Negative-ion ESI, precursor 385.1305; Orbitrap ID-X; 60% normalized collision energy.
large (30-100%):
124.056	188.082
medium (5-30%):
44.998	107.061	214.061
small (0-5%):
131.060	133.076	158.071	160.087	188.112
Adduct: [M+HCOO]-
Formula: C18H17FN4O2
Smiles: Cc1ccn2c(=O)c(NC(=O)Nc3ccc(C)c(F)c3)c(C)nc2c1
